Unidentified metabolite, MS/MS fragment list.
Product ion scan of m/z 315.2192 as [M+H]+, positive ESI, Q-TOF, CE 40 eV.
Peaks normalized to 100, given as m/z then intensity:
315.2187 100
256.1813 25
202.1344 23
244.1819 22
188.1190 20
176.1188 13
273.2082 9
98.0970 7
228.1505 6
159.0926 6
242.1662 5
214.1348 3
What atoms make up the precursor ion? C18H27N4O+. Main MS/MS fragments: 256.1813 C16H22N3+, 244.1819 C15H22N3+, 202.1344 C12H16N3+, 188.1190 C11H14N3+, 176.1188 C10H14N3+. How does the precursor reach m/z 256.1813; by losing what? C2H5NO. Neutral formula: C18H26N4O. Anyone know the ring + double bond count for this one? 8. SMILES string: CC(=O)NCC1CCCN(c2nc(C3CC3)nc3c2CCC3)C1.
